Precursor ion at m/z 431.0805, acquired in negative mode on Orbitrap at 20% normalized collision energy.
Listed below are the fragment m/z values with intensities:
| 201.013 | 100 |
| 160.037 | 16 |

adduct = [M-H]-
formula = C17H16F4N4O3S
smiles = CN1c2ccc(F)cc2N(CCNC(=O)Nc2ccccc2C(F)(F)F)S1(=O)=O
